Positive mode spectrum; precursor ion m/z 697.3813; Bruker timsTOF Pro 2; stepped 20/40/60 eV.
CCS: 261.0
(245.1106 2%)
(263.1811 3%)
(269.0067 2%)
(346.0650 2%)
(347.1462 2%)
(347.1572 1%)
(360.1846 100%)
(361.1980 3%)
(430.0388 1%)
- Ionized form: [2M+Na]+
- What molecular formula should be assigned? C18H25F2N3O
- Formula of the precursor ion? C36H50F4N6NaO2+
- RDBE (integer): 7
- Identity: 3-(1-cyclopropylpiperidin-4-yl)-1-[1-(2,5-difluorophenyl)ethyl]-1-methylurea
- Structure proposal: CC(c1cc(F)ccc1F)N(C)C(=O)NC1CCN(C2CC2)CC1
